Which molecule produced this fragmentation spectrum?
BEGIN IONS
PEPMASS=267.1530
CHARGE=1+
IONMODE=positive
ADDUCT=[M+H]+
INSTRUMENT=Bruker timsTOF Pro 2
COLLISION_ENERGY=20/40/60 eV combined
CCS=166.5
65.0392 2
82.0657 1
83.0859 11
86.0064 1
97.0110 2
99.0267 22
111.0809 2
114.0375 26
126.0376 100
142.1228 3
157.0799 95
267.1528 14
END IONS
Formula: C14H22N2OS. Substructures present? amide, thiazole. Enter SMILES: CCc1cnc(CN(C)C(=O)CC2CCCC2)s1.
